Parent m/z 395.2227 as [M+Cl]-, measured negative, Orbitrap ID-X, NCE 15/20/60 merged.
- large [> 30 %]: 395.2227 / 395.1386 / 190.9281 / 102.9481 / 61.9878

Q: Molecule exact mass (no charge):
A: 360.2525
Q: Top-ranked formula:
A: C20H32N4O2
